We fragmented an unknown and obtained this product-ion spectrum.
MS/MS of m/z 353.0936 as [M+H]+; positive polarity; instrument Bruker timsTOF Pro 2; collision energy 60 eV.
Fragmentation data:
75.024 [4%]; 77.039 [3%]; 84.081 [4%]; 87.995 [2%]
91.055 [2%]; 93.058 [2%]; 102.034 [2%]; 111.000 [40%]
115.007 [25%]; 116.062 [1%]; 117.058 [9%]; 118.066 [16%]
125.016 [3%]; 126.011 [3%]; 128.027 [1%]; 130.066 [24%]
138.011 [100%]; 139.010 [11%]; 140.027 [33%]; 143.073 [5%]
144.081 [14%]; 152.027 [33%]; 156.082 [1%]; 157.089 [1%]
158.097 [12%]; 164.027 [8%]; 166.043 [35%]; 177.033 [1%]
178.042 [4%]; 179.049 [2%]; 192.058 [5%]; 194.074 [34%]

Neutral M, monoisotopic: 352.0858
Elemental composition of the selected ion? C16H19Cl2N4O+
Annotated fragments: 194.074 C11H13ClN+; 166.043 C9H9ClN+; 152.027 C8H7ClN+; 140.027 C7H7ClN+; 138.011 C7H5ClN+; 130.066 C9H8N+; 115.007 C4H4ClN2+; 111.000 C6H4Cl+
m/z 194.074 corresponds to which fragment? C11H13ClN+
What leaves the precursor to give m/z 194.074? C5H6ClN3O
Based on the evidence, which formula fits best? C16H18Cl2N4O
Substructure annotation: amide, aniline nitrogen, benzene ring, piperidine, pyrazole, aryl chloride
Proposed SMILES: O=C(Cn1cc(Cl)cn1)NC1CCCN(c2ccccc2Cl)C1
